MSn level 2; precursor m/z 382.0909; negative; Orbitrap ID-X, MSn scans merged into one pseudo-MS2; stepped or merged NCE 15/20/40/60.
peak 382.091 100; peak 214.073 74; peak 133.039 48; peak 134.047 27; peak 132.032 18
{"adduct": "[M+Cl]-", "candidate_formulas": "C10H26ClN5O2S2 (-0.4 ppm), C15H22FNO5S (+3.5 ppm), C18H19ClFN3O (+4.1 ppm), C15H17N5O5 (-4.2 ppm); 35 CHNOPSFCl formulas within 5 ppm", "formula": "C15H17N5O5", "fragments": "214.073 C10H8N5O-, 134.047 C5H4N5-, 133.039 C5H3N5-, 132.032 C5H2N5-", "class": "Purine nucleosides", "np_class": "Alkaloids; Pseudoalkaloids", "name": "Kinetin riboside", "smiles": "OCC1OC(n2cnc3c(NCc4ccco4)ncnc32)C(O)C1O", "reported_from": "Cocos nucifera"}
